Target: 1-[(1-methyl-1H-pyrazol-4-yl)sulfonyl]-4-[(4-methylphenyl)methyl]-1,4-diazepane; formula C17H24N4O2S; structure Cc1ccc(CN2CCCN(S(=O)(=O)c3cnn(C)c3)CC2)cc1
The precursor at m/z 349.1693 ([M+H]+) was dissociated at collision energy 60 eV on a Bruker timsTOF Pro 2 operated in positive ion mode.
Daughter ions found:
+++, over 30%: [105.070]
++, 5 to 30%: [77.039 79.054 103.055]
Ion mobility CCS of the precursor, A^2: 181.8
